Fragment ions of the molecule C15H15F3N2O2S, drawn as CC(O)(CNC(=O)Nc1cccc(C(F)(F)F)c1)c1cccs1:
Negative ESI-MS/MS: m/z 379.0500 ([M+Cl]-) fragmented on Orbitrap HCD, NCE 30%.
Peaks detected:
strong (>30%): 182.0276
medium (5-30%): 41.9981 160.0375
weak (<5%): 343.0731 174.9557 98.0244
